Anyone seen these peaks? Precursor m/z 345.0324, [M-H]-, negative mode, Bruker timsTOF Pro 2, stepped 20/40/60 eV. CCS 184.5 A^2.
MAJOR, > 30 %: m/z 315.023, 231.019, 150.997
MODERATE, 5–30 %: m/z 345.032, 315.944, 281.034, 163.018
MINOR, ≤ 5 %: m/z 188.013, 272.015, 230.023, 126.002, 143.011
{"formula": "C14H10F4N2O2S", "neutral_losses": "CH2O (formaldehyde) to 315.023", "rdbe": "9", "smiles": "O=C(Nc1nc2c(s1)COCC2)c1ccc(F)c(C(F)(F)F)c1"}
